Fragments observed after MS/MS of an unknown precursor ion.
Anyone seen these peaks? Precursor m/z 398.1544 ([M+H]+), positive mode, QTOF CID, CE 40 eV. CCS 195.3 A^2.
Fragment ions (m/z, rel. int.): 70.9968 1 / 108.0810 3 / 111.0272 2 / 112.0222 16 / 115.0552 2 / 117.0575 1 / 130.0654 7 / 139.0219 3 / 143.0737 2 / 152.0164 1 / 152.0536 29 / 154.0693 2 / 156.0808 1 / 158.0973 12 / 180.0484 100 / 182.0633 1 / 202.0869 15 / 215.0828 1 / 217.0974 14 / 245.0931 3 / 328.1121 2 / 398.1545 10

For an [M+H]+ ion, the uncharged species has mass 398.1544 - 1.0073 = 397.1471 Da.
Taking C21H23N3O3S from the 120 candidates at 10 ppm (+2.8 ppm error, RDBE 12).
Product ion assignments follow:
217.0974 C12H13N2O2+, loss of C9H11NOS
202.0869 C12H12NO2+, loss of C9H12N2OS
180.0484 C9H10NOS+, loss of C12H14N2O2
158.0973 C11H12N+, loss of C10H12N2O3S
152.0536 C8H10NS+, loss of C13H14N2O3
130.0654 C9H8N+, loss of C12H16N2O3S
112.0222 C5H6NS+, loss of C16H18N2O3
The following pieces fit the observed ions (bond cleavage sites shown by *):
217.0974 *N1CCc2c(cccc2N2CCOC2=O)C1
202.0869 *CCc1c(C*)cccc1N1CCOC1=O
180.0484 *C(=O)c1sc(CC2CC2)nc1C
152.0536 *c1sc(CC2CC2)nc1C
Assigned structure Cc1nc(CC2CC2)sc1C(=O)N1CCc2c(cccc2N2CCOC2=O)C1; molecular formula C21H23N3O3S.
